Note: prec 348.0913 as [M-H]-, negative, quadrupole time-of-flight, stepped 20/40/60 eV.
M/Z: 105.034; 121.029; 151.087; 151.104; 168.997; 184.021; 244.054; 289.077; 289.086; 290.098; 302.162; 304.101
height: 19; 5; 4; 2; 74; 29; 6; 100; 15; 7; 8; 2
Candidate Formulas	C17H19NO5S (+0.5 ppm), C15H21F2NO2S2 (+1.1 ppm), C10H16FN7O4S (+4.9 ppm), C9H24ClN5O3S2 (-6.7 ppm); 85 CHNOPSFCl formulas within 10 ppm
Formula	C17H19NO5S
Smiles	CCN(c1ccccc1)S(=O)(=O)c1cc(CC(=O)O)ccc1OC
